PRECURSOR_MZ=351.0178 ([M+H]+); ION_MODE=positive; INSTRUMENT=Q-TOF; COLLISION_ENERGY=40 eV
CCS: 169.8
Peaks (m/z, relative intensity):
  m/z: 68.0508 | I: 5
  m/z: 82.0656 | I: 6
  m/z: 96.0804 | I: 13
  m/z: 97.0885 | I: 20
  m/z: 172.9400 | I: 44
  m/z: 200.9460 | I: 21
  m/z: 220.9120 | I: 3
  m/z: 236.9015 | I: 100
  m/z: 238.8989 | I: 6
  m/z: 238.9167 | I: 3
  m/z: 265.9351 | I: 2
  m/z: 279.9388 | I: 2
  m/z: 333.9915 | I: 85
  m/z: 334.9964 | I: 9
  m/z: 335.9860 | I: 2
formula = C12H16BrFN2O2S
smiles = NCC1CCN(S(=O)(=O)c2cc(Br)ccc2F)CC1
name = 1-[1-(5-bromo-2-fluorobenzenesulfonyl)piperidin-4-yl]methanamine
